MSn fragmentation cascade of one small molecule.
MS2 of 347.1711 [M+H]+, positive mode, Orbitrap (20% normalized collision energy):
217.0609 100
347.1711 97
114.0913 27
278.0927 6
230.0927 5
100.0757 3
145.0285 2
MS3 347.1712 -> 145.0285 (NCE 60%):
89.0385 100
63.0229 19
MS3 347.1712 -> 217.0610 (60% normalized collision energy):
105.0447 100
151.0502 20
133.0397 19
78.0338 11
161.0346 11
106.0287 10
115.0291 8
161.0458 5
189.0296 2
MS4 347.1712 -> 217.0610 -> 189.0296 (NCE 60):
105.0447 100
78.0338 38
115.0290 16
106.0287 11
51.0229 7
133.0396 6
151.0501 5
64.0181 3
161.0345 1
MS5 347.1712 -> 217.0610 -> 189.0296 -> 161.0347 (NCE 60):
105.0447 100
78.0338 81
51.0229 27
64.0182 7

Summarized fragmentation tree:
C17H23N4O4+ -(C6H14N2O)-> C11H9N2O3+ -(C2H4)-> C9H5N2O3+ -(CO)-> C8H5N2O2+
Question: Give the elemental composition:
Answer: C17H22N4O4
Question: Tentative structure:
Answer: CCn1c(=O)c(=O)[nH]c2cc(C(=O)NCC3CN(C)CCO3)ccc21
